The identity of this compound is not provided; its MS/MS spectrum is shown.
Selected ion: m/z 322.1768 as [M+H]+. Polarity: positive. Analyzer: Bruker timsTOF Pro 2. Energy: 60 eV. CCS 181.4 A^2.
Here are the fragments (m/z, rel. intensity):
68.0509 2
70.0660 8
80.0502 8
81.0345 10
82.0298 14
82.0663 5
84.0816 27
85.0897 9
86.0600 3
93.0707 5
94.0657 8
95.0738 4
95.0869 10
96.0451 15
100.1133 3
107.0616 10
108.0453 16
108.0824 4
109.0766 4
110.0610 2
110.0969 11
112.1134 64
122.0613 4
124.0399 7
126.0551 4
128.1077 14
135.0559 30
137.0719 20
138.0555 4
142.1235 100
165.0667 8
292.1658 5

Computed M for [M+H]+: 322.1768 - 1.0073 = 321.1695
A 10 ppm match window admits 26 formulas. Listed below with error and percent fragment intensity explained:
C9H23N9O2S -0.1 ppm, 91%
C16H23N3O4 +2.1 ppm, 100%
C14H20FN7O -5.6 ppm, 99%
Highest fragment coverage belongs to C16H23N3O4, which deviates by +2.1 ppm and has RDBE 7.
Annotated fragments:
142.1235 C8H16NO+, loss of C8H8N2O3
137.0719 C7H9N2O+, loss of C9H15NO3
135.0559 C7H7N2O+, loss of C9H17NO3
128.1077 C7H14NO+, loss of C9H10N2O3
112.1134 C7H14N+, loss of C9H10N2O4
108.0453 C6H6NO+, loss of C10H18N2O3
96.0451 C5H6NO+, loss of C11H18N2O3
84.0816 C5H10N+, loss of C11H14N2O4
82.0298 C4H4NO+, loss of C12H20N2O3
Bond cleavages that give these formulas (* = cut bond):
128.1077 *N1CC(C)OC(C)(C)C1
Conclusion: 3-[2-oxo-2-(2,2,6-trimethylmorpholin-4-yl)ethyl]-3H,4H,5H,7H,8H-pyrano[4,3-d]pyrimidin-4-one, C16H23N3O4, CC1CN(C(=O)Cn2cnc3c(c2=O)COCC3)CC(C)(C)O1.
